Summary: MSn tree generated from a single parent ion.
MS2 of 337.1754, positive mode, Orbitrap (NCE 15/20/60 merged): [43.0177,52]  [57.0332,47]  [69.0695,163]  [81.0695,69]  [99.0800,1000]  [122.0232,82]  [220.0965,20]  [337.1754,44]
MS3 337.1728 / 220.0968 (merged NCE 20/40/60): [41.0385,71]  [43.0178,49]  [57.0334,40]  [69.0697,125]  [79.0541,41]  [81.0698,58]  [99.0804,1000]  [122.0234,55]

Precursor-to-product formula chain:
C17H25N2O5+, minus C5H11NO2 gives C12H14NO3+
Question: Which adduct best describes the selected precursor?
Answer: [M+H]+
Question: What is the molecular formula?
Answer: C17H24N2O5
Question: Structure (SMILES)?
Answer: COC(=O)CCCNC(=O)c1ccc(OCC2CCOCC2)nc1
